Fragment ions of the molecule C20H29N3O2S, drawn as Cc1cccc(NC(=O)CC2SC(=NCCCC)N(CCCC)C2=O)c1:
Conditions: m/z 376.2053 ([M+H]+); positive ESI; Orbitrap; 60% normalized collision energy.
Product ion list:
43.0289:12 57.0696:39[C4H9+] 58.9947:12[C2H3S+] 74.0960:14[C4H12N+] 86.9895:28[C3H3OS+] 98.0233:23[C4H4NO2+] 99.0914:26[C5H11N2+] 129.0114:69 160.0755:33[C10H10NO+] 185.0742:100[C8H13N2OS+] 188.0707:16[C11H10NO2+] 241.1372:13[C12H21N2OS+]
